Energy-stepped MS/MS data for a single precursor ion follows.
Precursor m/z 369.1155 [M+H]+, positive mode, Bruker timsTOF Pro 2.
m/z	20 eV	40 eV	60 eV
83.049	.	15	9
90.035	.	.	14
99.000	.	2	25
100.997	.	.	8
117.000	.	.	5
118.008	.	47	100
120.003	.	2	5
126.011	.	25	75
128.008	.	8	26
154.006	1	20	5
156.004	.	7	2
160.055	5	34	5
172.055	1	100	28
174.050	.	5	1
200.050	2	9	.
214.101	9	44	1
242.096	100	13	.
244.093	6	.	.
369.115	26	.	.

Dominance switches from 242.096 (C10H16N3O2S+) to 118.008 (C2H4N3OS+) across the collision energy range.
formula: C16H21ClN4O2S
smiles: CCCn1c(O)nnc1SC(C(=O)Nc1ccccc1Cl)C(C)C
